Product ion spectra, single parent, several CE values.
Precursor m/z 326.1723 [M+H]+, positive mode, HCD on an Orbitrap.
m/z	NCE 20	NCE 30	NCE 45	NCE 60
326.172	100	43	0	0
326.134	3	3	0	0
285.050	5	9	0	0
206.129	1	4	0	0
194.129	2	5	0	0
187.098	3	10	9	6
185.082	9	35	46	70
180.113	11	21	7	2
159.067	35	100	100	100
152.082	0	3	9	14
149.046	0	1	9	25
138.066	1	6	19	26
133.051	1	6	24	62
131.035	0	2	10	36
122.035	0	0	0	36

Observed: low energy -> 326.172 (C16H20N7O+) base peak; high energy -> 159.067 (C8H7N4+) base peak.
Q: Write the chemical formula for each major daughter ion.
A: 185.082 C10H9N4+; 180.113 C9H14N3O+; 159.067 C8H7N4+; 152.082 C7H10N3O+; 138.066 C6H8N3O+; 133.051 C6H5N4+; 131.035 C6H3N4+; 122.035 C5H4N3O+
Q: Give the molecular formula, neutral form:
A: C16H19N7O
Q: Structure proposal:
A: C1(n2c(C3CCN(c4nccc(C#N)n4)CC3)nn(C)c2=O)CC1
Q: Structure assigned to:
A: 2-[4-(4-cyclopropyl-1-methyl-5-oxo-4,5-dihydro-1H-1,2,4-triazol-3-yl)piperidin-1-yl]pyrimidine-4-carbonitrile
